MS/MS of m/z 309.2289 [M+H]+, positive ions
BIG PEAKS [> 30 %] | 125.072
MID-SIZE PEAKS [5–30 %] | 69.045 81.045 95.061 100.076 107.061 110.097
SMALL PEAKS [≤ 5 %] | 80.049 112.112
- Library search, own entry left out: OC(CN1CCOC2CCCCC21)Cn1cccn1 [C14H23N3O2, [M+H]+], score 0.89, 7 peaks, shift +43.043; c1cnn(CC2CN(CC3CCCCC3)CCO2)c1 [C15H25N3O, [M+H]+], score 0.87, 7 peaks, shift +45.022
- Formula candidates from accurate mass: C9H28N10S (-0.9 ppm), C16H28N4O2 (+1.3 ppm), C11H29ClN8 (+4.1 ppm), C14H33N2O3P (-4.1 ppm), C15H32O6 (+5.6 ppm); 10 CHNOPSFCl formulas within 10 ppm
- Deduce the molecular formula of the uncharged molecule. C16H28N4O2
- Fragment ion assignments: 125.072 C6H9N2O+; 81.045 C4H5N2+; 69.045 C3H5N2+
- Candidate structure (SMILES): N1(CC(O)Cn2cccn2)CCC(CN2CCOCC2)CC1
- Proposed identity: 1-{4-[(morpholin-4-yl)methyl]piperidin-1-yl}-3-(1H-pyrazol-1-yl)propan-2-ol
- Instrument: Bruker timsTOF Pro 2
- Collision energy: 60 eV
- CCS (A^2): 177.1
